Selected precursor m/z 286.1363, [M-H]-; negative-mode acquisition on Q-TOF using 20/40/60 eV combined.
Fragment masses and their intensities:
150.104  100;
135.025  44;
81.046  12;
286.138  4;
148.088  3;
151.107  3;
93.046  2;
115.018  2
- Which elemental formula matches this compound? C16H18FN3O
- What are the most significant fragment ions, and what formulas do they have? 150.104 C8H12N3-; 148.088 C8H10N3-; 135.025 C8H4FO-; 81.046 C4H5N2-
- Structure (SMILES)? O=C(Cc1cccc(F)c1)N1CCCC(c2ccn[nH]2)C1
